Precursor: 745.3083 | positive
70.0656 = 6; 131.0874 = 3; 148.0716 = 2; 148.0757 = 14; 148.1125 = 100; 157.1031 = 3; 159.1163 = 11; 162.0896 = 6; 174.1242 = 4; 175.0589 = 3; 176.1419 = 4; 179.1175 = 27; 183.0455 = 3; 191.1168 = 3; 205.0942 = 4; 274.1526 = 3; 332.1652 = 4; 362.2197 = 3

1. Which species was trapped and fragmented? [2M+H]+
2. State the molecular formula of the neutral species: C20H24N2O3S
3. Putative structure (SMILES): CC(NC(=O)NCC1(c2ccccc2)CC1)c1ccc(S(C)(=O)=O)cc1
4. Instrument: Bruker timsTOF Pro 2
5. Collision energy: 60 eV
6. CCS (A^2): 261.9
